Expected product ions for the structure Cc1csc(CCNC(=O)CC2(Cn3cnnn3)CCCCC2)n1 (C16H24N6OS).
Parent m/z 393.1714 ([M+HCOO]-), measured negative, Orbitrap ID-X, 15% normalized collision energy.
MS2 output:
44.9977 57
194.1289 100
319.1589 52
347.1650 60 C16H23N6OS-
393.1710 3
